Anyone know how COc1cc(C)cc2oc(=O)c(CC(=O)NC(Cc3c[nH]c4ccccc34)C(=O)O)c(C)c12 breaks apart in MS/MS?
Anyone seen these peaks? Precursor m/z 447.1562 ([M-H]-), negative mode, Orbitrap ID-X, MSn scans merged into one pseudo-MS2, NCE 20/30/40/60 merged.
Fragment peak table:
41.998 20 CNO-
74.024 41 C2H4NO2-
82.029 68 C4H4NO-
98.024 21 C4H4NO2-
116.050 72 C8H6N-
122.024 12
128.050 21 C9H6N-
142.065 29 C10H8N-
146.060 78
156.045 89
159.092 29 C10H11N2-
183.056 19 C11H7N2O-
195.055 11 C12H7N2O-
202.062 21 C12H10O3-
203.081 100 C11H11N2O2-
239.081 91
260.091 19 C14H14NO4-
403.164 48 C24H23N2O4-
447.154 15 C25H23N2O6-
